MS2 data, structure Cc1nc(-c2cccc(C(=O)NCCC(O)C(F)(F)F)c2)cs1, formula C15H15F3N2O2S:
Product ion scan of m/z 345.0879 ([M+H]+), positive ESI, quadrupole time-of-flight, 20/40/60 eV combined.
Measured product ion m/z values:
89.039:5 "C7H5+", 133.011:6, 174.038:52 "C10H8NS+", 176.054:2, 202.033:100, 345.088:13 "C15H16F3N2O2S+"
Ion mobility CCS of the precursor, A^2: 185.0
